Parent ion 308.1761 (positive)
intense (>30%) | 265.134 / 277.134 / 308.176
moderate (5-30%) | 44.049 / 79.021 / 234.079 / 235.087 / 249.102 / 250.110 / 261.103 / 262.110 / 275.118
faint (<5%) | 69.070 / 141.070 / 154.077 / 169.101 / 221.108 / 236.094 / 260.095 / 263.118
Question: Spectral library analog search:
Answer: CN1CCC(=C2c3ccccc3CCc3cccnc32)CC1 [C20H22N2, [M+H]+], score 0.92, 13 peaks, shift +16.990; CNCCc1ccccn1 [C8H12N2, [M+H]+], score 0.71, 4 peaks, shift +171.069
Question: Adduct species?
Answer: [M+H]+
Question: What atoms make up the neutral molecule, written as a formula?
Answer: C19H21N3O
Question: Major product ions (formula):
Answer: 277.134 C18H17N2O+; 265.134 C17H17N2O+; 262.110 C17H14N2O+; 261.103 C17H13N2O+; 250.110 C16H14N2O+; 249.102 C16H13N2O+; 235.087 C15H11N2O+; 44.049 C2H6N+
Question: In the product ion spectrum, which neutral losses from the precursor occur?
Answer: CH5N (methylamine) to 277.134
Question: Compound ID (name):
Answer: Alcaftadine
Question: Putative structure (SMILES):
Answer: CN1CCC(=C2c3ccccc3CCn3c(C=O)cnc32)CC1
Question: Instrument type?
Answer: Orbitrap ID-X
Question: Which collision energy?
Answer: stepped or merged NCE 20/30/60
